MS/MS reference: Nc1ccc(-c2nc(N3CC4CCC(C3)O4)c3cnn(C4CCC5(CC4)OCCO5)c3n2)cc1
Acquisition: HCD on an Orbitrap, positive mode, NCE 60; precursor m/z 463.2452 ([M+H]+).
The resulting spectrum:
Dominant (> 30 %): m/z 323.161 / 97.065
Intermediate (5–30 %): m/z 79.054
Minor (≤ 5 %): m/z 141.091 / 463.245 / 305.151
